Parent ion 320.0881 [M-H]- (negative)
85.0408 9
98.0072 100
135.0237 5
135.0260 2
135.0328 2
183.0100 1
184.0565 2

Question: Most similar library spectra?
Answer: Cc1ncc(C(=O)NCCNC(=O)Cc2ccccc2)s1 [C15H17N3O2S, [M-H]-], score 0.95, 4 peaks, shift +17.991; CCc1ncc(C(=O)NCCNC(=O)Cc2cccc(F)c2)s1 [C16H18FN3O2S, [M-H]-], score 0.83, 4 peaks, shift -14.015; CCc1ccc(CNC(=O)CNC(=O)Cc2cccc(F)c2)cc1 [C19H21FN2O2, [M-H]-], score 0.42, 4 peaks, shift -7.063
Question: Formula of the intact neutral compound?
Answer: C15H16FN3O2S
Question: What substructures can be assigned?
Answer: amide, benzene ring, thiazole, aryl fluoride
Question: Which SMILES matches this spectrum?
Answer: Cc1ncc(C(=O)NCCNC(=O)Cc2ccc(F)cc2)s1
Question: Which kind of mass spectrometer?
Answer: Bruker timsTOF Pro 2
Question: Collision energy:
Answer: 40 eV
Question: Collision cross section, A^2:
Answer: 175.1
